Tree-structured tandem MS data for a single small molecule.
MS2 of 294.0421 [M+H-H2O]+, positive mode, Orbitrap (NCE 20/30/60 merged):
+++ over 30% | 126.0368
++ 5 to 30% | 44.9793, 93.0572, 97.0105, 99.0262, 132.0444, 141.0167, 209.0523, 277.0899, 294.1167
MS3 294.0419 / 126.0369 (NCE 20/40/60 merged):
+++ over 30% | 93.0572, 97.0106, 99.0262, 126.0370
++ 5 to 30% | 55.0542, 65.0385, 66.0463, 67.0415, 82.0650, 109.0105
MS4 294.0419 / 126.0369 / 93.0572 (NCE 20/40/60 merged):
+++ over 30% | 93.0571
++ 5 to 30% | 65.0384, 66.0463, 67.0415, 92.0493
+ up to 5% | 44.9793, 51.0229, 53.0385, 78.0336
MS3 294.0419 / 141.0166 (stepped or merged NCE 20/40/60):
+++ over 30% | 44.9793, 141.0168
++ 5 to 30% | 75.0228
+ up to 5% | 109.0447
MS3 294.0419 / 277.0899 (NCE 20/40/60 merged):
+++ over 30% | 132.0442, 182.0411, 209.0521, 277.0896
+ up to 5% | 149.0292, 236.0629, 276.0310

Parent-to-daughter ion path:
C14H13FNOS2+, minus C8H5FOS gives C6H8NS+, minus HS gives C6H7N+
C14H13FNOS2+, minus C7H7NOS gives C7H6FS+
{"formula": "C14H14FNO2S2", "smiles": "c1cscc1C(O)CNC(=O)CSc1ccc(F)cc1"}
